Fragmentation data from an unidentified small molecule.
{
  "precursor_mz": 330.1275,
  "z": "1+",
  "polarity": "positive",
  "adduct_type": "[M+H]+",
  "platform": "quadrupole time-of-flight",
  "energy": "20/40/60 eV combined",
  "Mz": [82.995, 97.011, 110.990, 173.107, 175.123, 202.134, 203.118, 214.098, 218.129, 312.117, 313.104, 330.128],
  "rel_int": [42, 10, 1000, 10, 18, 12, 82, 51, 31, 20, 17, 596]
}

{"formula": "C17H19N3O2S", "smiles": "NC(=O)c1ccc(N2CCCCC2)c(NC(=O)c2cccs2)c1"}
